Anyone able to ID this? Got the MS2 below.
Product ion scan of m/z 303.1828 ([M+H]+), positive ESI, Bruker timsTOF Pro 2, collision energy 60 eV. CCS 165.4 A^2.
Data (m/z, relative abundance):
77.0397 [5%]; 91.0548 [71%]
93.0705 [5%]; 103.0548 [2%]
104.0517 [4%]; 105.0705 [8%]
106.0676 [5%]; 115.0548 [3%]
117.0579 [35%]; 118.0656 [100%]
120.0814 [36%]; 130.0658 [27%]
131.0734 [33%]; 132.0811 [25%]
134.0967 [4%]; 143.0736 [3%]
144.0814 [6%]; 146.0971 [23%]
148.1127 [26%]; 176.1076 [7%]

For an [M+H]+ ion, the uncharged species has mass 303.1828 - 1.0073 = 302.1755 Da.
Of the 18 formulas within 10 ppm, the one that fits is C16H22N4O2 (+4.1 ppm, RDBE 8).
Fragment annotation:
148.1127 C10H14N+, loss of C6H9N3O2
131.0734 C9H9N+, loss of C7H14N3O2
130.0658 C9H8N+, loss of C7H15N3O2
120.0814 C8H10N+, loss of C8H13N3O2
118.0656 C8H8N+, loss of C8H15N3O2
117.0579 C8H7N+, loss of C8H16N3O2
91.0548 C7H7+, loss of C9H16N4O2; benzyl/tropylium
Each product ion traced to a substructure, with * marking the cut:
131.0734 *CN(C)Cc1ccccc1*
130.0658 *CN(C)Cc1ccccc1*
120.0814 *c1ccccc1CN(*)C
118.0656 *c1ccccc1CN(*)C
Spectrum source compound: Cc1nnc(CN(C)Cc2ccccc2N2CCOCC2)o1, C16H22N4O2.
